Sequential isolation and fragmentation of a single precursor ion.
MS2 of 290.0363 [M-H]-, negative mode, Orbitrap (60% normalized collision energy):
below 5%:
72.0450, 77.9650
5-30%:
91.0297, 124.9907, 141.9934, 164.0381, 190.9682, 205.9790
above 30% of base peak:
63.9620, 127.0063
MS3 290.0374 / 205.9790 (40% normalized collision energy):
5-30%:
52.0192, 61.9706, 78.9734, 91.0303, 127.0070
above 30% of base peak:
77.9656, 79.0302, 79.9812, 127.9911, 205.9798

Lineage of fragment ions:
C10H13ClN3O3S-, minus C5H8O gives C5H5ClN3O2S-
So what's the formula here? C10H14ClN3O3S
Predicted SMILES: CC1(NS(=O)(=O)c2cc(Cl)cnc2N)CCOC1
